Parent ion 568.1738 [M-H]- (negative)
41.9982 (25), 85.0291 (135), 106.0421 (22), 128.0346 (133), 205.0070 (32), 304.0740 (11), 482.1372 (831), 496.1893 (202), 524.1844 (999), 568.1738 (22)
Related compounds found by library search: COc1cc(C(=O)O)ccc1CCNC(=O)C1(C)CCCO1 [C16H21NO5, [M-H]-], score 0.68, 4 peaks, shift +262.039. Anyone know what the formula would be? C28H31N3O8S. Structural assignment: COc1ccccc1C(Cn1c(=O)n(C(C)(C)C(=O)O)c(=O)c2c(C)c(-c3ncco3)sc21)OC1CCOCC1. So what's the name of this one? Firsocostat. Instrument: Orbitrap ID-X, MSn scans merged into one pseudo-MS2. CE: merged NCE 15/20/40/60.
